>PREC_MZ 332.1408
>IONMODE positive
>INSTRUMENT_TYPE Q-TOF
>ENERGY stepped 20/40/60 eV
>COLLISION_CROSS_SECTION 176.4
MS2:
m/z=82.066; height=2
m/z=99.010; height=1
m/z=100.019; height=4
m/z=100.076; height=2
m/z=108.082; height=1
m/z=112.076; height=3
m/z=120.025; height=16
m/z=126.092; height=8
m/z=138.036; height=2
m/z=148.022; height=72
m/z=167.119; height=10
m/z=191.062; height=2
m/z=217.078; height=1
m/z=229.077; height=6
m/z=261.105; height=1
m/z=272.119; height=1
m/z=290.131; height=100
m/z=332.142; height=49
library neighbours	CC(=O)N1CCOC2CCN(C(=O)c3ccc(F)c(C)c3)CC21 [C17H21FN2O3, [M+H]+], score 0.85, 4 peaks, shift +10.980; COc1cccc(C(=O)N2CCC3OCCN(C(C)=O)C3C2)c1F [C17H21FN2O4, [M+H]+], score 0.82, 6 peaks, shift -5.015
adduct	[M+H]+
formula	C17H18FN3O3
precursor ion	C17H19FN3O3+
fragments	290.131 C15H17FN3O2+; 148.022 C8H3FNO+; 120.025 C7H3FN+
groups	amide; nitrile; benzene ring; piperidine; morpholine; aryl fluoride
smiles	C1COC2CCN(C(=O)c3ccc(F)c(C#N)c3)CC2N1C(C)=O
